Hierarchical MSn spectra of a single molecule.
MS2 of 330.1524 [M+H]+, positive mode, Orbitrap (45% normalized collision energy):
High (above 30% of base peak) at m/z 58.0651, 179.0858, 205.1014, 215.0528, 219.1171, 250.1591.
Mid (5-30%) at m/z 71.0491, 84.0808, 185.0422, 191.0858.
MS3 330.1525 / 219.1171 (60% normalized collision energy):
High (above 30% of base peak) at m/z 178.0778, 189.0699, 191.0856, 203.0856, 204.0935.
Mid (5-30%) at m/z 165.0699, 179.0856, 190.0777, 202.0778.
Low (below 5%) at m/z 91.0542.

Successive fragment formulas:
C19H24NO2S+, minus C2H9NO2S gives C17H15+
1. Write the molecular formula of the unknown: C19H23NO2S
2. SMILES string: CN(C)CCCC1c2ccccc2-c2ccccc2CS1(=O)=O
3. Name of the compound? 3-(6,6-dioxido-5,7-dihydrodibenzo[c,e]thiepin-5-yl)-N,N-dimethyl-1-propanamine
